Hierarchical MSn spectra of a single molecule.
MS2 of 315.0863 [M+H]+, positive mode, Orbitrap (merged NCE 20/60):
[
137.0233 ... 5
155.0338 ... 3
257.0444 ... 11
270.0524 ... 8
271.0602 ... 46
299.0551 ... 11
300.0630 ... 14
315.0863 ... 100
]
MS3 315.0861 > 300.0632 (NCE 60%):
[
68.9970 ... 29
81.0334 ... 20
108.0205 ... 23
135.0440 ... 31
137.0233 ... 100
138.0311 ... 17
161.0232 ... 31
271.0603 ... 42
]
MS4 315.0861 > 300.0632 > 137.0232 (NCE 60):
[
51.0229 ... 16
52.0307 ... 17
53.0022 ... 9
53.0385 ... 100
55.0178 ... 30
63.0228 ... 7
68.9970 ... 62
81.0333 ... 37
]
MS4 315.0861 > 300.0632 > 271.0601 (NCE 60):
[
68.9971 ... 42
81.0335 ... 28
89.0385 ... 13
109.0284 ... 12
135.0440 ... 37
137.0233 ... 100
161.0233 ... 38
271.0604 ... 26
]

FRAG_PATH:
C17H15O6+ -(CH3)-> C16H12O6+ -(CHO)-> C15H11O5+
{"formula": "C17H14O6", "class": "Phenylpropanoids and polyketides > Flavonoids", "smiles": "COc1cc(OC)c2c(=O)cc(-c3ccc(O)c(O)c3)oc2c1", "name": "5,7-Dimethoxyluteolin"}
